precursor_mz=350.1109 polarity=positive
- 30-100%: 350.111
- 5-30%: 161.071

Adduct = [M+H]+
Neutral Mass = 349.1038
Formula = C17H14F3N3O2
Fragments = 161.071 C9H9N2O+
Smiles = Cn1nccc1-c1ccc(CNC(=O)c2ccccc2C(F)(F)F)o1
Instrument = Orbitrap ID-X
Collision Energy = 20% (normalized)
